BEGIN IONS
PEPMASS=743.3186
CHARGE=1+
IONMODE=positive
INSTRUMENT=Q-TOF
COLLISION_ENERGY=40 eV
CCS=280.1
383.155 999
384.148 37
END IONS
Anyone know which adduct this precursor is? [2M+Na]+. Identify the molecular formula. C20H22F2N2O2. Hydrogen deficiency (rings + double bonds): 10.
